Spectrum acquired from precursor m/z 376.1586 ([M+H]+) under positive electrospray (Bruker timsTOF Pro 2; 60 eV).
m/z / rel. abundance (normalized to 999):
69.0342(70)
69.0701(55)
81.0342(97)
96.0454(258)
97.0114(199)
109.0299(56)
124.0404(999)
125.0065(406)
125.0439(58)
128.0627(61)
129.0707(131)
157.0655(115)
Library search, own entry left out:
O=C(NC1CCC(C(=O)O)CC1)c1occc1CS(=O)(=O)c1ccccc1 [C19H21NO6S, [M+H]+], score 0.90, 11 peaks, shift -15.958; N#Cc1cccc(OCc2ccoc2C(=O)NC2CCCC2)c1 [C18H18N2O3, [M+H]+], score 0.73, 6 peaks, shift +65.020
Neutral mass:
375.1504
Which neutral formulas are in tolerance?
C11H26ClN5O7 (-2.0 ppm), C20H25NO4S (+2.4 ppm), C15H23ClF5N3 (+3.4 ppm), C14H25ClF3N3O3 (-6.2 ppm); 83 CHNOPSFCl formulas within 10 ppm
Suggest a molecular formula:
C20H25NO4S
What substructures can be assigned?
amide, sulfone, benzene ring, furan, long alkyl chain
Please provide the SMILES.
O=C(NC1CCCCCCC1)c1occc1CS(=O)(=O)c1ccccc1
